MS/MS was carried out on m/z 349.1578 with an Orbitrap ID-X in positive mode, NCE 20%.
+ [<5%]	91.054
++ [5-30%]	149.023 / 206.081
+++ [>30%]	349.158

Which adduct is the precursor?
[M+H]+
Which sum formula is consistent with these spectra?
C18H24N2O3S
Neutral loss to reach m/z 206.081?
C7H13NS
Propose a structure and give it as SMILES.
O=C(c1ccc2c(c1)OCO2)N1CCCN(C2CCSCC2)CC1
